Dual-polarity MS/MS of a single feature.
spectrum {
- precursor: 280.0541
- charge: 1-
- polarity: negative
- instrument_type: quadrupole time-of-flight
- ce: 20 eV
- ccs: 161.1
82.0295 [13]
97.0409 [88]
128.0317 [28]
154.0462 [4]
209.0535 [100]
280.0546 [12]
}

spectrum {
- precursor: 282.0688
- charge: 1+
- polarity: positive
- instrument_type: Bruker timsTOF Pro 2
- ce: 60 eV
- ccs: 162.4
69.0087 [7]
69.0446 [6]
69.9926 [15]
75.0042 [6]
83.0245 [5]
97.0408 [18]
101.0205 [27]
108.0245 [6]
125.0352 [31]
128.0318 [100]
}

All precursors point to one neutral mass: 281.0614 from 280.0541 as [M-H]-; 281.0615 from 282.0688 as [M+H]+.
FORMULA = C12H9F2N3O3
FRAGMENTS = from the [M-H]- precursor, 128.0317 C6H4F2N-; 97.0409 C4H5N2O-; 82.0295 C4H4NO-
NAME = N'-(3,4-difluorophenyl)-N-(5-methyl-1,2-oxazol-3-yl)ethanediamide
SMILES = Cc1cc(NC(=O)C(=O)Nc2ccc(F)c(F)c2)no1
